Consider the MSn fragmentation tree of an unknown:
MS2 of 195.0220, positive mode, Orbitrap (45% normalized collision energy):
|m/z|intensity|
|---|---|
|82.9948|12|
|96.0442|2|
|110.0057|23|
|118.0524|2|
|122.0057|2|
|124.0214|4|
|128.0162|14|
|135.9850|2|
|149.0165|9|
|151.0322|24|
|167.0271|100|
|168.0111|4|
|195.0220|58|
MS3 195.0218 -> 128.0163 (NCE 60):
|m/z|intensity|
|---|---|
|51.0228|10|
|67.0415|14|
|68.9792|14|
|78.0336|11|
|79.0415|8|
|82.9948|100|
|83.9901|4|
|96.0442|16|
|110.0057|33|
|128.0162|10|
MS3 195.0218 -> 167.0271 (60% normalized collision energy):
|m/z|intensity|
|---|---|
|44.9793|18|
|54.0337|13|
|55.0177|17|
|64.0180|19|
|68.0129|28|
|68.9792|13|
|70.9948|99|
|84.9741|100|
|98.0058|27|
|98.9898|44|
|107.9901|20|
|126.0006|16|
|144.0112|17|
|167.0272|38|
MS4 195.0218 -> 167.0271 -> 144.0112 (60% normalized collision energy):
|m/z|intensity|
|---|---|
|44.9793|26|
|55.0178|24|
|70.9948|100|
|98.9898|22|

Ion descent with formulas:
C8H7N2O2S+ -(CO)-> C7H7N2OS+
ADDUCT	[M+H]+
FORMULA	C8H6N2O2S
SMILES	Cc1nsc2ncc(C(=O)O)cc12
